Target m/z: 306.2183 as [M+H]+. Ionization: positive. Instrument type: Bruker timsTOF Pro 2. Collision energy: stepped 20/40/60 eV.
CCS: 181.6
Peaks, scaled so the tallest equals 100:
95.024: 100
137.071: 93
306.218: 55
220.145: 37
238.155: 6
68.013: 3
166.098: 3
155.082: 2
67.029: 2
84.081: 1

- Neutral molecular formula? C17H27N3O2
- Functional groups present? amide, piperidine, imidazole
- Predicted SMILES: CC(C)n1cnc(C(=O)N2CCC(OC3CCCC3)CC2)c1
